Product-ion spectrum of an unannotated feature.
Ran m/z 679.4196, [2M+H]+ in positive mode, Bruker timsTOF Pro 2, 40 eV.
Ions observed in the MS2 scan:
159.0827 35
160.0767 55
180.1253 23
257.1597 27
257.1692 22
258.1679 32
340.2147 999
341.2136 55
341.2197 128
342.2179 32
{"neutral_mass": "339.2059", "formula": "C19H25N5O", "smiles": "Cc1nc(CN2CCN(C(=O)c3ccc(C4CCC4)cc3)CC2)n[nH]1", "name": "1-(4-cyclobutylbenzoyl)-4-[(5-methyl-1H-1,2,4-triazol-3-yl)methyl]piperazine"}
